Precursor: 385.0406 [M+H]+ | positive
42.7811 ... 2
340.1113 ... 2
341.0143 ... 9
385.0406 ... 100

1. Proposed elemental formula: C15H17IN2O2
2. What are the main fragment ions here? 341.0143 C13H14IN2O+
3. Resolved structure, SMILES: C1COCCN1C1=CCCN(c2ccc(I)cc2)C1=O
4. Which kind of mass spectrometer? Orbitrap ID-X
5. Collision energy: 20% (normalized)
